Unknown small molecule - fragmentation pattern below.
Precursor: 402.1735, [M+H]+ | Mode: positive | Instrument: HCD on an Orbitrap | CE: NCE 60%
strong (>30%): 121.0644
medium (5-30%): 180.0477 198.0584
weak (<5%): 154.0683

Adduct [M+H]+ -> M = 402.1735 - 1.0073 = 401.1662 Da
Accurate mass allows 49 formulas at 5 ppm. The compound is C22H27NO4S (+0.4 ppm, 10 rings plus double bonds).
Assign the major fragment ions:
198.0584 C9H12NO2S+, loss of C13H16O2
180.0477 C9H10NOS+, loss of C13H18O3
154.0683 C8H12NS+, loss of C14H16O4
121.0644 C8H9O+, loss of C14H19NO3S; methoxybenzyl
Fragments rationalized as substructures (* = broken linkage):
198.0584 *Nc1sc2c(c1C(=O)O*)CCCC2
154.0683 *Nc1sc2c(c1*)CCCC2
121.0644 *Cc1ccc(OC)cc1
All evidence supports C22H27NO4S with the connectivity CCCOC(=O)c1c(NC(=O)CCc2ccc(OC)cc2)sc2c1CCCC2.
